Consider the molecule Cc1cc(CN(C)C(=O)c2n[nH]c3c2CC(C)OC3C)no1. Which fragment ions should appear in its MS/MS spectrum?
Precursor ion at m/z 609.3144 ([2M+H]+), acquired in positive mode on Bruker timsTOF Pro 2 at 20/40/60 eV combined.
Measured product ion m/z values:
strong (>30%): 179.0824 305.1610
medium (5-30%): 127.0876 161.0704 287.1496
weak (<5%): 222.1232
Ion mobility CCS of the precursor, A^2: 249.7
